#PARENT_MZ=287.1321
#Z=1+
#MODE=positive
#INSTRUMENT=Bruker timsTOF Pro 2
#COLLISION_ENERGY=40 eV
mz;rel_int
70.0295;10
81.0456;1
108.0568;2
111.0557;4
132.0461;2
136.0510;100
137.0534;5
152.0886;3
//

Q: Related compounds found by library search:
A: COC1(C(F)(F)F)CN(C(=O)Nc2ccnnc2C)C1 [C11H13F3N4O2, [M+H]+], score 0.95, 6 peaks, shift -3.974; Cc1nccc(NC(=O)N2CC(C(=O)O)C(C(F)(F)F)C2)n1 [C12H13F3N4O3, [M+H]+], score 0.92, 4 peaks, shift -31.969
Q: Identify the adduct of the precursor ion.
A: [M+H]+
Q: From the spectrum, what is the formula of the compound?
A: C12H16F2N4O2
Q: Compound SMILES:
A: C1COCC(CC(F)F)N1C(=O)Nc1ccnnc1C
